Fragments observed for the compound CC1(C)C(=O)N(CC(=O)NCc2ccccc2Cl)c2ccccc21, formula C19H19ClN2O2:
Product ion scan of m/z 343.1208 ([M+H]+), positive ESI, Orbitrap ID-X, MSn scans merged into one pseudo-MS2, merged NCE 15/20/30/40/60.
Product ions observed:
strong (>30%): 130.065 [C9H8N+] 131.073 [C9H9N+] 146.096 [C10H12N+] 174.091 [C11H12NO+] 202.086 [C12H12NO2+]
medium (5-30%): 77.038 [C6H5+] 95.049 103.054 [C8H7+] 106.065 [C7H8N+] 117.057 [C8H7N+] 118.065 [C8H8N+] 125.015 [C7H6Cl+] 343.121 [C19H20ClN2O2+]
weak (<5%): 91.054 [C7H7+] 128.062 [C10H8+] 298.100 [C18H17ClNO+]
